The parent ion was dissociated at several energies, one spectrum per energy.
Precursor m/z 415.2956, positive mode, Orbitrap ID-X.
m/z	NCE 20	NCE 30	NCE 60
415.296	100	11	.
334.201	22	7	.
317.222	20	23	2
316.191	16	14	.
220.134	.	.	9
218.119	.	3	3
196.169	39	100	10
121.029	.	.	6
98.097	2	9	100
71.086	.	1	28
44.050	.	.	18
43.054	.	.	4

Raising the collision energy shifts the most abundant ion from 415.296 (C25H39N2O3+) to 98.097 (C6H12N+).
- Which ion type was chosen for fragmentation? [M+H]+
- Neutral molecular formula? C25H38N2O3
- Structure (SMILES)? C1CCN(C(=O)C(CC)CC)CC1COc1ccc(C(=O)N2CCC(C)CC2)cc1
- Give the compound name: 2-ETHYL-1-(3-{[4-(4-METHYLPIPERIDINE-1-CARBONYL)PHENOXY]METHYL}PIPERIDIN-1-YL)BUTAN-1-ONE
